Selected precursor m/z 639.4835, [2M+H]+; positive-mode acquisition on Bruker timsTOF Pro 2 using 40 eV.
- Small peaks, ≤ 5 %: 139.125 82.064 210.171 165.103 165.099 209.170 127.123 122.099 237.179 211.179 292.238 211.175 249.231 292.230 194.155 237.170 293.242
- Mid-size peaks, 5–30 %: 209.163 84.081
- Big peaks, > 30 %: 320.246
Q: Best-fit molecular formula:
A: C17H29N5O
Q: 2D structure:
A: Cc1c(C(=O)NCC2CCCC(C)C2)nnn1C1CCNCC1
